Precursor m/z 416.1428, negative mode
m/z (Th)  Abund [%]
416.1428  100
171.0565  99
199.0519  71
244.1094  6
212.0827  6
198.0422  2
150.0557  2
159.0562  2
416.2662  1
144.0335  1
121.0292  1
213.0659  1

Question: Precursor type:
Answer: [M-H]-
Question: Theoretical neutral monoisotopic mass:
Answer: 417.1500
Question: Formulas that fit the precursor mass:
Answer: C21H21F2N3O4 (+0.2 ppm), C18H22F3N3O5 (-2.6 ppm), C12H20F5N9S (+4.4 ppm), C15H24ClN7O5 (-6.4 ppm), C14H30Cl2N5O3P (+9.0 ppm); 153 CHNOPSFCl formulas within 10 ppm
Question: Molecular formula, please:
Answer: C21H21F2N3O4
Question: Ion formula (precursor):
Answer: C21H20F2N3O4-
Question: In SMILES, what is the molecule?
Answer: COc1cc(CN(C)C(=O)CCc2nc3ccccc3c(=O)[nH]2)ccc1OC(F)F
Question: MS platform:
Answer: Bruker timsTOF Pro 2
Question: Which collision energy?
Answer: 20/40/60 eV combined
Question: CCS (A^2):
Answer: 189.4
